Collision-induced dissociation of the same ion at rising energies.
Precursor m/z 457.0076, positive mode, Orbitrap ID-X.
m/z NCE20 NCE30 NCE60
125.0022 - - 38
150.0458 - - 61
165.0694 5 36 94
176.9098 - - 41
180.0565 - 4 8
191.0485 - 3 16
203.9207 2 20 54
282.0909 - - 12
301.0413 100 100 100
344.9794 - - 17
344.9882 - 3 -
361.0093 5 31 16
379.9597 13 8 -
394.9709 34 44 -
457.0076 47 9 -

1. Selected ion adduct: [M+H]+
2. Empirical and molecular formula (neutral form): C17H15BrClFN4O3
3. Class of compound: Organoheterocyclic compounds > Benzimidazoles
4. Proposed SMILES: Cn1cnc2c(F)c(Nc3ccc(Br)cc3Cl)c(C(=O)NOCCO)cc21
5. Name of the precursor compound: Selumetinib
